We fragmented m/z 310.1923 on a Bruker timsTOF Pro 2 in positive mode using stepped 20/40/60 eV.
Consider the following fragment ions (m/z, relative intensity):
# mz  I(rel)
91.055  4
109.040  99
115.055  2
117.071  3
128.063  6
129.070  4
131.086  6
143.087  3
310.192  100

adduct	[M+H]+
neutral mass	309.1841
precursor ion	C19H24N3O+
diagnostic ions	91.055 = benzyl/tropylium
formula	C19H23N3O
smiles	Cn1cc(C(=O)N2CCCC3(CCCc4ccccc43)C2)cn1
